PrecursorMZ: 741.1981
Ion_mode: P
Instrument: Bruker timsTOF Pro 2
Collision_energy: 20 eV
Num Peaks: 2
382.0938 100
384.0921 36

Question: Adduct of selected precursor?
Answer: [2M+Na]+
Question: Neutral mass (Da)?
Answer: 359.1037
Question: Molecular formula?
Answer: C18H18ClN3O3
Question: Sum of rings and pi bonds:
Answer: 11
